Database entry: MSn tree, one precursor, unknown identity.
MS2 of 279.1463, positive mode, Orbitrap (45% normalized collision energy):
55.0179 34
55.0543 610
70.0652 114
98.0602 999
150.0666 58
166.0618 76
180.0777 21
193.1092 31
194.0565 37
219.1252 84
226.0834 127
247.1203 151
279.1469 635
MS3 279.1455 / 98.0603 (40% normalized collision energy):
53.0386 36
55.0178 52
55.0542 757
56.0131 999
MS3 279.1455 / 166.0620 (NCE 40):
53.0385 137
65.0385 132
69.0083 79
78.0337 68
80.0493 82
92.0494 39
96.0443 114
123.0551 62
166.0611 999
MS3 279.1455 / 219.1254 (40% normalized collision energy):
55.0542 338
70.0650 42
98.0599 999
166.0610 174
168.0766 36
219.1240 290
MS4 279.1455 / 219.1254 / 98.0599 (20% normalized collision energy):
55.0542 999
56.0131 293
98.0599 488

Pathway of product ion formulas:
C13H19N4O3+, minus C8H11N3O2 gives C5H8NO+
C13H19N4O3+, minus C6H11NO gives C7H8N3O2+
Question: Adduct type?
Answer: [M+H]+
Question: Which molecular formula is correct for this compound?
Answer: C13H18N4O3
Question: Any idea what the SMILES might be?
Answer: C(=O)(OC)C1CCc2nnc(C(=O)N3CCCC3)n2C1
